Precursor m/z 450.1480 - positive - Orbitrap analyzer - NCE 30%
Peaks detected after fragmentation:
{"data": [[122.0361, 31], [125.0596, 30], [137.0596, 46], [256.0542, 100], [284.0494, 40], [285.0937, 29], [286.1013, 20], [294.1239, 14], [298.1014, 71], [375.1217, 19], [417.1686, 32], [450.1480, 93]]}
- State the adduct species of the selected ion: [M+H]+
- What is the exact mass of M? 449.1409
- Calculated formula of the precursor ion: C24H24N3O4S+
- Determine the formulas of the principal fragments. 417.1686 C24H23N3O4+; 375.1217 C21H17N3O4+; 298.1014 C16H16N3OS+; 286.1013 C15H16N3OS+; 256.0542 C13H10N3OS+; 137.0596 C8H9O2+; 125.0596 C7H9O2+; 122.0361 C7H6O2+
- Fragment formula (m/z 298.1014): C16H16N3OS+
- If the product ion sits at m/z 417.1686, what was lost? HS
- Candidate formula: C24H23N3O4S
- Hydrogen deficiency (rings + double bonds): 15
- Groups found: amide; lactam; methoxy; benzene ring; pyridine
- Please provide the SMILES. COc1ccccc1OCC(=O)Nc1ccc2c(c1)Sc1ncccc1C(=O)N2C(C)C
